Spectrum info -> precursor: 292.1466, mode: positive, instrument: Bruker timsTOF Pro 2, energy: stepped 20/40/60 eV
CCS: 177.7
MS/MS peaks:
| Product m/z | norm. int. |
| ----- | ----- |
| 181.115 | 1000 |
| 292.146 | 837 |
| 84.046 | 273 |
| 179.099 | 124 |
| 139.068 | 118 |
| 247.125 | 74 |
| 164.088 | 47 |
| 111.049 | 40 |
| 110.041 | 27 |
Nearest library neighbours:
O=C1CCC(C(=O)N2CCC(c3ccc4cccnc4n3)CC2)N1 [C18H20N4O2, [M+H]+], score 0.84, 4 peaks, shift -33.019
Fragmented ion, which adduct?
[M+H]+
Possible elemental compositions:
C8H18FN9S (+1.1 ppm), C14H23ClFNO2 (-2.8 ppm), C15H18FN3O2 (+3.5 ppm), C9H20F3N3O4 (-4.4 ppm), C12H19F6N (-9.8 ppm); 21 CHNOPSFCl formulas within 10 ppm
Formula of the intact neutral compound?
C15H18FN3O2
Report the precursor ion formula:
C15H19FN3O2+
Product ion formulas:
181.115 C10H14FN2+, 179.099 C10H12FN2+, 84.046 C4H6NO+
Proposed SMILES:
C1(=O)CCC(C(=O)Nc2cc(F)cc(N3CCCC3)c2)N1
